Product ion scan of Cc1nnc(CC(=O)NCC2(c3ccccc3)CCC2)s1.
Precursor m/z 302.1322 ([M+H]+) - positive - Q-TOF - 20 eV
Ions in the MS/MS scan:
s (above 30% of base peak)	91.055,158.039,302.133
m (5-30%)	141.012,145.102
w (below 5%)	67.055,115.033,140.028
